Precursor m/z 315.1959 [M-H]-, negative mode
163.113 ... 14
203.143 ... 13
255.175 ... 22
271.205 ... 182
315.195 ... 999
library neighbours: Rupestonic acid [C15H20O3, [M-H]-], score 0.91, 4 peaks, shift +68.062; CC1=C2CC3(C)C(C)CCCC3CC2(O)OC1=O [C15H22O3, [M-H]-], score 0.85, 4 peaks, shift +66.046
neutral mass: 316.2038
formula: C20H28O3
neutral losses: CO2 (carbon dioxide) to 271.205
class: Lipids and lipid-like molecules > Prenol lipids > Diterpenoids
smiles: C=CC1(C)CC2CCC3C(C)(C(=O)O)CCCC3(C)C2=CC1=O
instrument: Orbitrap ID-X
collision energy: NCE 20/45/60 merged
